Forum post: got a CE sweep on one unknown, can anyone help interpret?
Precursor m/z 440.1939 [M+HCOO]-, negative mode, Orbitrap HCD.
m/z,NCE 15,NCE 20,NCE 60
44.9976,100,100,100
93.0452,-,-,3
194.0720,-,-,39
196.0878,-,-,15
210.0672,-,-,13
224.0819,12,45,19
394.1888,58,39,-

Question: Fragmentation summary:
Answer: 394.1888 C21H24N5O3-; 224.0819 C13H10N3O-; 210.0672 C12H8N3O-; 196.0878 C12H10N3-; 194.0720 C12H8N3-
Question: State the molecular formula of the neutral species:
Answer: C21H25N5O3
Question: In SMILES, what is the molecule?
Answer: O=C(Cn1c(=O)n(-c2ccccc2)c2ncccc21)NCCCN1CCOCC1
Question: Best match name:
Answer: N-[3-(MORPHOLIN-4-YL)PROPYL]-2-{2-OXO-3-PHENYL-1H,2H,3H-IMIDAZO[4,5-B]PYRIDIN-1-YL}ACETAMIDE
